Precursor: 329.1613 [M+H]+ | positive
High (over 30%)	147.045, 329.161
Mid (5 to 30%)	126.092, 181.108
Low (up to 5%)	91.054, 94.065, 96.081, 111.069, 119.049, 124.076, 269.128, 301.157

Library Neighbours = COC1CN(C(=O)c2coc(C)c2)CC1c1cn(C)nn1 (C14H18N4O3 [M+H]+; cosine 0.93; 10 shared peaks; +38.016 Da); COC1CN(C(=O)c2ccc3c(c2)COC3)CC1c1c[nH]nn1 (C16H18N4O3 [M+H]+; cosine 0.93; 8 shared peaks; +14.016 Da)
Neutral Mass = 328.1535
Candidate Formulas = C10H26ClN6O2P (-1.0 ppm), C17H20N4O3 (+1.5 ppm), C15H19F3N4O (+8.9 ppm); 44 CHNOPSFCl formulas within 10 ppm
Formula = C17H20N4O3
Groups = amide; methoxy; benzene ring; pyrrolidine
Smiles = COC1CN(C(=O)c2ccc3c(c2)COC3)CC1c1cn(C)nn1
Instrument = Bruker timsTOF Pro 2
Collision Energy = 20 eV
Ccs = 180.1
